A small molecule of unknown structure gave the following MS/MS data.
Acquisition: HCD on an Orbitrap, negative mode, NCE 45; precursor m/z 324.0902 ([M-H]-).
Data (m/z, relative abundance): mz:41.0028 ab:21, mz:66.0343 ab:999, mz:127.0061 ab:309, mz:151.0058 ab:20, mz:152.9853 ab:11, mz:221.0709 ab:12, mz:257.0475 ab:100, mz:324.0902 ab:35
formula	C18H16ClN3O
groups	amide, benzene ring, pyridine, aryl chloride
smiles	c1(C(CC(=O)Nc2ccc(Cl)nc2)n2cccc2)ccccc1
name	EiM08-39230
